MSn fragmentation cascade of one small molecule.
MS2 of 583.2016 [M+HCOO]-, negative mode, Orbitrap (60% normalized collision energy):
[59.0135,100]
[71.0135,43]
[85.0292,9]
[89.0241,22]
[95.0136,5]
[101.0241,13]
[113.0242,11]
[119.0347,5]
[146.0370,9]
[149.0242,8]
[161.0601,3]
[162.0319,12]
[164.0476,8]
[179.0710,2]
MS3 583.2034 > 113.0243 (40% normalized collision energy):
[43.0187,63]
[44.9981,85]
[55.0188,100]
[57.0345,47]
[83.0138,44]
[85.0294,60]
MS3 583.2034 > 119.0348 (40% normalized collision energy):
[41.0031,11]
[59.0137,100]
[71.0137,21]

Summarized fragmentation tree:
C27H35O14- -(C22H30O11)-> C5H5O3-
C27H35O14- -(C23H28O10)-> C4H7O4-
Write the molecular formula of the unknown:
C26H34O12
Write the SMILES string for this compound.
COc1ccc(C(OC2OC(CO)C(O)C(O)C2O)C(CO)Oc2ccc(C=CCO)cc2OC)cc1O
